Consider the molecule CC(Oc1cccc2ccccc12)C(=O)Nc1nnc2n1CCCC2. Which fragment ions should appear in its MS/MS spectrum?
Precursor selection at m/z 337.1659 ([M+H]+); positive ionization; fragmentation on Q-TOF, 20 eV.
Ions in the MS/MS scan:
|#|m/z|intensidad|asignación|
|:---|:---|:---|:---|
|1|138.091|11||
|2|139.099|54|C6H11N4+|
|3|165.078|4|C7H9N4O+|
|4|165.114|28|C8H13N4+|
|5|171.081|3|C12H11O+|
|6|193.109|3|C9H13N4O+|
|7|194.117|55||
|8|199.076|3|C13H11O2+|
|9|337.167|100|C19H21N4O2+|
